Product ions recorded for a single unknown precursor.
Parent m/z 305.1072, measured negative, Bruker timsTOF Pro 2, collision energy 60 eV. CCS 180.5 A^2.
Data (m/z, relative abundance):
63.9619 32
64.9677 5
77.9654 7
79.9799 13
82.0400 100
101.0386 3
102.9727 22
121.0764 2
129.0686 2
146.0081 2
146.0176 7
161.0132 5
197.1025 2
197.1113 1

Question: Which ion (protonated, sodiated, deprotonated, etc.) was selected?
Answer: [M-H]-
Question: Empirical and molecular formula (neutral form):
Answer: C14H18N4O2S
Question: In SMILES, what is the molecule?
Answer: Cn1nncc1S(=O)(=O)NC1C(c2ccccc2)C1(C)C
